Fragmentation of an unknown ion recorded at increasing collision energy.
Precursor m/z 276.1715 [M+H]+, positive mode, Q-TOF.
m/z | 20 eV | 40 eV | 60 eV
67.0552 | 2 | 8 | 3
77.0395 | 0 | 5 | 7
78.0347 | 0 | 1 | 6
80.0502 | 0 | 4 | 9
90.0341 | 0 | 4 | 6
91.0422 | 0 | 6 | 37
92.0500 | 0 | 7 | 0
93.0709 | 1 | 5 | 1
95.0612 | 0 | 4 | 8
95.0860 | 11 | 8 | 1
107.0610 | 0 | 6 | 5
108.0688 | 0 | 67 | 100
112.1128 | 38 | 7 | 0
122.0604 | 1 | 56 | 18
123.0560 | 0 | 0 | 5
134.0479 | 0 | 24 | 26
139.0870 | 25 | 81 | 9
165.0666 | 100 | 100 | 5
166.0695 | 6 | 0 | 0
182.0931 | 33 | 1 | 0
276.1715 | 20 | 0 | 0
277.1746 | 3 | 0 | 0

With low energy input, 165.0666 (C8H9N2O2+) is the prominent product ion; with high energy input, 108.0688 (C6H8N2+) is.
- Main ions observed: 182.0931 C8H12N3O2+; 165.0666 C8H9N2O2+; 139.0870 C7H11N2O+; 134.0479 C7H6N2O+; 122.0604 C7H8NO+; 112.1128 C7H14N+; 108.0688 C6H8N2+; 95.0860 C7H11+
- what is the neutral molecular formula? C15H21N3O2
- Please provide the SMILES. COCc1ccnc(NC(=O)NCC2(C3CC3)CC2)c1
